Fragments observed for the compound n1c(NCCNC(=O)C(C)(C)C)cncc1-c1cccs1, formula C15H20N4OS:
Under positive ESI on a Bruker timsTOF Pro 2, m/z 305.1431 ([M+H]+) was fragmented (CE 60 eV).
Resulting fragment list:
TALL at m/z 128.1077,134.0066.
MEDIUM at m/z 98.0609,113.0843,151.0332,161.0176,178.0439,204.0596.
